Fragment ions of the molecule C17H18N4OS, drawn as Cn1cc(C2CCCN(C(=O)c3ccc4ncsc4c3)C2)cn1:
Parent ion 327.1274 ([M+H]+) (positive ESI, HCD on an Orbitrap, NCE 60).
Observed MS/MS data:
strong (>30%): 162.0002 [C8H4NOS+]
medium (5-30%): 95.0599 [C5H7N2+] 121.0642 134.0053 [C7H4NS+] 152.0159
